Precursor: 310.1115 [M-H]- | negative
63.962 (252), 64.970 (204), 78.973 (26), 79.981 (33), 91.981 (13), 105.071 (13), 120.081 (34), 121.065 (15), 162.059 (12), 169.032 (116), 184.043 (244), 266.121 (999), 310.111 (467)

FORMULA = C15H21NO4S
FRAGMENTS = 266.121 C14H20NO2S-; 184.043 C8H10NO2S-; 63.962 O2S-
SMILES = Cc1ccc(C)c(S(=O)(=O)N2CCCC2CCC(=O)O)c1
INSTRUMENT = Orbitrap ID-X
COLLISION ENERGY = NCE 20/30/60 merged
